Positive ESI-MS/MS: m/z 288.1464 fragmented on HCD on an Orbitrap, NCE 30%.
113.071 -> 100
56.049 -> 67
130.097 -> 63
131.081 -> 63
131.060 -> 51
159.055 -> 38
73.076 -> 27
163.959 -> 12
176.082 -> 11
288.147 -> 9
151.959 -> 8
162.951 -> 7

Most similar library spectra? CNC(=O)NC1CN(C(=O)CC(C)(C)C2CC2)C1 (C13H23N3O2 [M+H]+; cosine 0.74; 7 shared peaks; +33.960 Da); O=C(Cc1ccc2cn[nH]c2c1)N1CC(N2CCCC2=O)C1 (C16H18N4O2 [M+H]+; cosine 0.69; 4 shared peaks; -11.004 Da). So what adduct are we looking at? [M+H]+. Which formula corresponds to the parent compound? C14H17N5O2. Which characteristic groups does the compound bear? amide; urea; benzene ring; pyrazole. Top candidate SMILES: CNC(=O)NC1CN(C(=O)Cc2ccc3cn[nH]c3c2)C1.
